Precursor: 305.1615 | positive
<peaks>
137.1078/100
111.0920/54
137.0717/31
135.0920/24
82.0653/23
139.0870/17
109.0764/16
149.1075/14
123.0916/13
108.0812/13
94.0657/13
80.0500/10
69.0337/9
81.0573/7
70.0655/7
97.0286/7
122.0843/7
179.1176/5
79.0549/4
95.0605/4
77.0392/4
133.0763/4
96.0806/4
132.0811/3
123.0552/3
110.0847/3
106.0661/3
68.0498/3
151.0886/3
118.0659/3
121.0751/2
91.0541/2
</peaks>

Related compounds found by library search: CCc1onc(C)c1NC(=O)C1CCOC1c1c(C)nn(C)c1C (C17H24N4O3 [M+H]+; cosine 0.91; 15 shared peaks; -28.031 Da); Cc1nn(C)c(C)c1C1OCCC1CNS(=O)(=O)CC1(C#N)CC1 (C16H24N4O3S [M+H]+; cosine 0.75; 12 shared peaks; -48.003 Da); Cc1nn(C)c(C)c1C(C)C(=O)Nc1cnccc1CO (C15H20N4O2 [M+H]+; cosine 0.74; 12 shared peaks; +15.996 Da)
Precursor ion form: [M+H]+
Formulas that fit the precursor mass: C15H20N4O3 (+2.2 ppm), C11H24F3N2O2P (+4.8 ppm), C9H22F2N4O5 (-5.3 ppm); 20 CHNOPSFCl formulas within 10 ppm
Neutral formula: C15H20N4O3
Can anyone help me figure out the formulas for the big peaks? 139.0870 C7H11N2O+; 137.1078 C8H13N2+; 137.0717 C7H9N2O+; 135.0920 C8H11N2+; 111.0920 C6H11N2+
Best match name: (2S,3S)-N-(5-methyl-1,2-oxazol-4-yl)-2-(1,3,5-trimethyl-1H-pyrazol-4-yl)oxolane-3-carboxamide
Translate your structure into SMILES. Cc1nn(C)c(C)c1C1OCCC1C(=O)Nc1cnoc1C
Instrument: Bruker timsTOF Pro 2
Which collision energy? 60 eV
Collision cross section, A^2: 175.2
